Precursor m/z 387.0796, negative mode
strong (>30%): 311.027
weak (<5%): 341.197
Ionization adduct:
[M+HCOO]-
Provide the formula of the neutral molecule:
C13H18N4O3S2
Formula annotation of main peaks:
311.027 C11H11N4O3S2-
In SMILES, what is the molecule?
Cc1nc(S(=O)(=O)Nc2ccc(N=S(C)(C)=O)cc2)cn1C
Which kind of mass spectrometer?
Bruker timsTOF Pro 2
Which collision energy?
40 eV
CCS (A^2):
202.1
